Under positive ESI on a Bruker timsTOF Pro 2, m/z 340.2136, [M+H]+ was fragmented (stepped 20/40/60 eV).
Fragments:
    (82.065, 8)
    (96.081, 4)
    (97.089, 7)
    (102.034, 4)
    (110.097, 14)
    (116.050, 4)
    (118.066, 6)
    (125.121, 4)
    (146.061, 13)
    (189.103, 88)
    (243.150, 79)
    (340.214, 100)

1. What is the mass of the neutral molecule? 339.2059
2. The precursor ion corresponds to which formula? C19H26N5O+
3. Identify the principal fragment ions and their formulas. 243.150 C15H19N2O+; 189.103 C11H13N2O+; 146.061 C9H8NO+; 125.121 C8H15N+; 118.066 C8H8N+; 110.097 C7H12N+; 97.089 C6H11N+; 82.065 C5H8N+
4. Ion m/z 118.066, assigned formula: C8H8N+
5. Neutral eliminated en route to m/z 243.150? C4H7N3
6. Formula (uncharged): C19H25N5O
7. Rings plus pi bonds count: 10
8. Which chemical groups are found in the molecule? tertiary amine, nitrile, benzene ring, piperidine
9. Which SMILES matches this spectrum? Cc1nc(C)n(CC2CCCN(CCOc3ccc(C#N)cc3)C2)n1
10. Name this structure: 4-(2-{3-[(3,5-dimethyl-1H-1,2,4-triazol-1-yl)methyl]piperidin-1-yl}ethoxy)benzonitrile
